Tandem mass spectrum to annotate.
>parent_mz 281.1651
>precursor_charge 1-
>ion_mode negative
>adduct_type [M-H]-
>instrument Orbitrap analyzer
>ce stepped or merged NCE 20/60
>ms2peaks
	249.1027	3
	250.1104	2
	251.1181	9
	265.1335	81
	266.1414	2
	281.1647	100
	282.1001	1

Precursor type [M-H]-; M(neutral) = 281.1651 + 1.0073 = 282.1724 Da.
Mass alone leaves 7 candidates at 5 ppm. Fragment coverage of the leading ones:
C10H26N4O3S -0.7 ppm, 95%
C8H20F2N8O -1.5 ppm, 95%
C18H22N2O -3.0 ppm, 95%
C10H24ClFN6 -4.0 ppm, 95%
Equal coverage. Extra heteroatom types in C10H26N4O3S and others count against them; C18H22N2O stands (-3.0 ppm, RDBE 9).
Subformula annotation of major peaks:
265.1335 C17H17N2O-, loss of CH4
251.1181 C16H15N2O-, loss of C2H6
Class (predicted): Benzene and substituted derivatives / Phenylpropanes
Assigned: Malonoben / C18H22N2O / CC(C)(C)c1cc(C=C(C#N)C#N)cc(C(C)(C)C)c1O
